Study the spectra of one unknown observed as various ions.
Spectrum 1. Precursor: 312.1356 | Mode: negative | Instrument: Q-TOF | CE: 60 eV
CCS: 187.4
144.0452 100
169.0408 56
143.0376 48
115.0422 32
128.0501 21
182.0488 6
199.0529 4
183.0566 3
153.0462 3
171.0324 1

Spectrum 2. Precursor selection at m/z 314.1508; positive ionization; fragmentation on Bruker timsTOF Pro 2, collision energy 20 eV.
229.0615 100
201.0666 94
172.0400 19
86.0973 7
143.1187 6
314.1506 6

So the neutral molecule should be 313.1429 from 312.1356 as [M-H]-, 313.1435 from 314.1508 as [M+H]+.
Q: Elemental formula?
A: C17H19N3O3
Q: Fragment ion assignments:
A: from the [M+H]+ precursor, 229.0615 C12H9N2O3+; 201.0666 C11H9N2O2+; 172.0400 C10H6NO2+; 143.1187 C7H15N2O+; 86.0973 C5H12N+
Q: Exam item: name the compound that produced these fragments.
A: 4-hydroxy-N-[2-(3-methylpyrrolidin-1-yl)-2-oxoethyl]quinoline-3-carboxamide
Q: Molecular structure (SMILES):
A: CC1CCN(C(=O)CNC(=O)c2c[nH]c3ccccc3c2=O)C1
